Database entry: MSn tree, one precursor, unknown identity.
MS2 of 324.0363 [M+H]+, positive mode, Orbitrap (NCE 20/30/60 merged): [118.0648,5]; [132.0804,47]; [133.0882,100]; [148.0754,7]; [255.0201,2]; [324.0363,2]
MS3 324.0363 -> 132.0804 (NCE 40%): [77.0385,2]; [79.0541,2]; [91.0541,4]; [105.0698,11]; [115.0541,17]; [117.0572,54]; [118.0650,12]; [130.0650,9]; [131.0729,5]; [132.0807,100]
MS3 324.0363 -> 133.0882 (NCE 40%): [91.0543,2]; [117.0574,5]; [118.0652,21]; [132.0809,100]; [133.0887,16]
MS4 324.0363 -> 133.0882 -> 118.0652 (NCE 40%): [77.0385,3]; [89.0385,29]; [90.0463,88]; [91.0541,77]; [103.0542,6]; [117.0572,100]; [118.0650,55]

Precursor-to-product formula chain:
C14H14NO4S2+ -(C5H4O4S2)-> C9H10N+
C14H14NO4S2+ -(C5H3O4S2)-> C9H11N+ -(CH3)-> C8H8N+
Q: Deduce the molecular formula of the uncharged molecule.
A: C14H13NO4S2
Q: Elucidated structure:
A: O=C(O)c1sccc1S(=O)(=O)N1CCCc2ccccc21
